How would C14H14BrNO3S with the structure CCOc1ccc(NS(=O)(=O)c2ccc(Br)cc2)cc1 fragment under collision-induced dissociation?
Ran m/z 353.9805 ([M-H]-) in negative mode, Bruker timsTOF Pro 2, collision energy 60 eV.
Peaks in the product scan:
strong (>30%): 78.9187 [Br-] 154.9501 [C6H4Br-] 218.9124 [C6H4BrO2S-]
medium (5-30%): 170.9454
